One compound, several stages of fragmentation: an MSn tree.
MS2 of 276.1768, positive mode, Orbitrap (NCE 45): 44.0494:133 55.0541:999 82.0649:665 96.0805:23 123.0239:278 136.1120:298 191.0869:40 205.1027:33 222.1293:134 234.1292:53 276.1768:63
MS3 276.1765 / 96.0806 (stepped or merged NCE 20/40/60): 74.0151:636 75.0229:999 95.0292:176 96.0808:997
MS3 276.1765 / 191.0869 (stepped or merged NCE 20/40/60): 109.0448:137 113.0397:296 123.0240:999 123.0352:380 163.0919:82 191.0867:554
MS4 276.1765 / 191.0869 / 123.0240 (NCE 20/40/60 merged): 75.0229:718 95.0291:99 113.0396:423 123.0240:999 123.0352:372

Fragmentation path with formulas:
C17H23FNO+, minus C11H13FO gives C6H10N+
C17H23FNO+, minus C5H11N gives C12H12FO+, minus C5H8 gives C7H4FO+
- So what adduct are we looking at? [M+H]+
- Neutral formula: C17H22FNO
- Inferred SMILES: O=C(CC1CCN(CC2CC2)CC1)c1ccc(F)cc1
